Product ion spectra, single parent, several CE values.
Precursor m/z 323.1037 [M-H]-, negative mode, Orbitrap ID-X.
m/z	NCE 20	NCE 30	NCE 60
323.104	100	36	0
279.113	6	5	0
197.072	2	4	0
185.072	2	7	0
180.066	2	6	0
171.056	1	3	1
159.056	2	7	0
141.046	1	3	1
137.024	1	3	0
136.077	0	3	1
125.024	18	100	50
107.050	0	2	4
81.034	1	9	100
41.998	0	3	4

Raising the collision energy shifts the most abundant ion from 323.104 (C18H15N2O4-) to 81.034 (C5H5O-).
Q: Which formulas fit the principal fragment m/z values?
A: 125.024 C6H5O3-; 81.034 C5H5O-
Q: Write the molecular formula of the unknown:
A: C18H16N2O4
Q: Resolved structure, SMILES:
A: Cc1cc(OC2CN(C(=O)c3ccc4[nH]ccc4c3)C2)cc(=O)o1
